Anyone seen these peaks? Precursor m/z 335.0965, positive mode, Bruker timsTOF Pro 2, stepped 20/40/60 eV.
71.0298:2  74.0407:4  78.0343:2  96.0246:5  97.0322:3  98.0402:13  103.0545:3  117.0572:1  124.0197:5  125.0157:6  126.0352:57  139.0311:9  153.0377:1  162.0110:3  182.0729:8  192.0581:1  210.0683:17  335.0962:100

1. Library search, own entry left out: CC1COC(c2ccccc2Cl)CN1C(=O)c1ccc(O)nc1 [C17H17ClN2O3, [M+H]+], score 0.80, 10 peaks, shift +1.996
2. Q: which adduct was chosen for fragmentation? [M+H]+
3. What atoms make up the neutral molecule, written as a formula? C17H16ClFN2O2
4. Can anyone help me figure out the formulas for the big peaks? 210.0683 C11H13ClNO+, 182.0729 C10H13ClN+, 139.0311 C8H8Cl+, 126.0352 C6H5FNO+, 98.0402 C5H5FN+
5. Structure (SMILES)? CC1COC(c2ccccc2Cl)CN1C(=O)c1cncc(F)c1
6. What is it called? 2-(2-chlorophenyl)-4-(5-fluoropyridine-3-carbonyl)-5-methylmorpholine
